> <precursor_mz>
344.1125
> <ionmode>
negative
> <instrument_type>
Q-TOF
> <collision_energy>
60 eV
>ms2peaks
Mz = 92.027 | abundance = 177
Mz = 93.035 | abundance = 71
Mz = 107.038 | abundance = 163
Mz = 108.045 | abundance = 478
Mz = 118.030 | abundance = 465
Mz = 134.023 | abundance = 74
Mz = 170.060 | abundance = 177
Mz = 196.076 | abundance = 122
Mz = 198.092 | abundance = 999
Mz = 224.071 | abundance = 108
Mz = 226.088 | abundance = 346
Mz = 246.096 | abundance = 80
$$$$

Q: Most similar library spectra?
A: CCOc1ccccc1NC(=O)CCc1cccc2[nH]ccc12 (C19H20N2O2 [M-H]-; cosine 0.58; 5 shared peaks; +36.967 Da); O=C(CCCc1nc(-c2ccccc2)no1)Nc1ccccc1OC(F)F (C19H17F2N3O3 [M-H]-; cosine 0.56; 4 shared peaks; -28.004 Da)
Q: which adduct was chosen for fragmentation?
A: [M-H]-
Q: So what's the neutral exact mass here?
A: 345.1188
Q: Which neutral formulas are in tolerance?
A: C13H28ClNO3S2 (-0.4 ppm), C17H14F3N5 (-1.0 ppm), C13H20ClN5O4 (-1.8 ppm), C16H18F3NO4 (+2.9 ppm), C19H15N5O2 (-8.1 ppm); 69 CHNOPSFCl formulas within 10 ppm
Q: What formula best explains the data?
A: C16H18F3NO4
Q: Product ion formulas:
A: 198.092 C13H12NO-, 118.030 C7H4NO-, 108.045 C6H6NO-
Q: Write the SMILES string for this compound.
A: c1ccc(NC(=O)C2CCCCC2C(F)(F)F)cc1OCC(=O)O
